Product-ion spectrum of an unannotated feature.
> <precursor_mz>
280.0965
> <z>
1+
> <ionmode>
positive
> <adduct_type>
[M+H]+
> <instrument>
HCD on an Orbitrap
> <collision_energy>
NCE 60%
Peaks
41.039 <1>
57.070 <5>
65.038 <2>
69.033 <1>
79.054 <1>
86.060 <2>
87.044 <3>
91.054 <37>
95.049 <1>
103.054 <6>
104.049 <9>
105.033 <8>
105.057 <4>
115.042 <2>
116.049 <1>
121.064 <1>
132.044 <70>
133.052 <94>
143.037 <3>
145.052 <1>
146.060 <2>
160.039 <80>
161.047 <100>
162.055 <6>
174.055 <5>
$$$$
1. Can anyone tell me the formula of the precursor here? C17H14NO3+
2. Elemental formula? C17H13NO3
3. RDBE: 12
4. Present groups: ketone, benzene ring, pyridine
5. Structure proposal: O=C(COc1cccc2c(=O)[nH]ccc12)c1ccccc1
